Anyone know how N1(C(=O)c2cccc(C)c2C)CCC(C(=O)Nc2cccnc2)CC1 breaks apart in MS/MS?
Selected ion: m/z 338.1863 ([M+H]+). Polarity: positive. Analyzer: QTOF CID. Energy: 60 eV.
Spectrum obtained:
77.039   22 (C6H5+), 79.054   26 (C6H7+), 103.054   17 (C8H7+), 105.070   100 (C8H9+), 133.065   20 (C9H9O+)
